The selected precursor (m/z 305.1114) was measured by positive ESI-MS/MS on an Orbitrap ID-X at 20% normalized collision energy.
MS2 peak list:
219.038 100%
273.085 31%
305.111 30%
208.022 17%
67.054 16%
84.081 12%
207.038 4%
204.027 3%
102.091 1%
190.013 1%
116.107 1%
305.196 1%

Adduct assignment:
[M+H]+
Formula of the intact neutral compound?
C13H15F3N2O3
Top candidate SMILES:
COC1CCN(C(=O)c2cc(C(F)(F)F)c[nH]c2=O)CC1
